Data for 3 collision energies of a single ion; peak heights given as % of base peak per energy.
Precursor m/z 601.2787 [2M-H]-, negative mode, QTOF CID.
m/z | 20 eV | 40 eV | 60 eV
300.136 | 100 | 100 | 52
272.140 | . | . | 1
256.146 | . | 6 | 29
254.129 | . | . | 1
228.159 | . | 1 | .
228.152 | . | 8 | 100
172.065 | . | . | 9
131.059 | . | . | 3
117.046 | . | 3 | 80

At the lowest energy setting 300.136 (C16H18N3O3-) is the base peak; at the highest, 228.152 (C14H18N3-) is.
fragments: 300.136 C16H18N3O3-, 256.146 C15H18N3O-, 228.152 C14H18N3-, 117.046 C7H5N2-
formula: C16H19N3O3
smiles: Cc1nc(C(=O)N2CCCC(CCC(=O)O)C2)ccc1C#N
